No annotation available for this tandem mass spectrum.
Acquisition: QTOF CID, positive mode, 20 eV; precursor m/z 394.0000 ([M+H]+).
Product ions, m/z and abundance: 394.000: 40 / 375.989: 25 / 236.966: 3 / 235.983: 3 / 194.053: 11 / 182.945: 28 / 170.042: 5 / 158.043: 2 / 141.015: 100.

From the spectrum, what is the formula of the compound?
C16H10BrF2N3O2
Substructures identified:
amide, benzene ring, aryl fluoride, aryl bromide
Top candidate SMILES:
O=C(NCc1noc(-c2cccc(Br)c2)n1)c1c(F)cccc1F
